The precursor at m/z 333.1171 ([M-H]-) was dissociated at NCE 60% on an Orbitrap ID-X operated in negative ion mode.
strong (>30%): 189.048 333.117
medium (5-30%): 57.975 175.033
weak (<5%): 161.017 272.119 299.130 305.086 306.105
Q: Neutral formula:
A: C19H18N4S
Q: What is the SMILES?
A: Cc1ccc2nc(CSc3nc4c(cc3C#N)CCCC4)[nH]c2c1
